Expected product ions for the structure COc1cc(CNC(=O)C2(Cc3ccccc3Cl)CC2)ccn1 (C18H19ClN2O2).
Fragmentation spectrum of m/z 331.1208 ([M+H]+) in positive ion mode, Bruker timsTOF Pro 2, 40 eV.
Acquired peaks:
5 to 30% at m/z 94.066 [C6H8N+] 122.060 [C7H8NO+] 136.076 193.042 [C11H10ClO+].
over 30% at m/z 110.061 [C6H8NO+] 123.066 125.016 [C7H6Cl+] 129.070 [C10H9+] 130.078 [C10H10+] 137.071 [C7H9N2O+] 165.047 [C10H10Cl+] 331.121 [C18H20ClN2O2+].
Collision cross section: 175.3
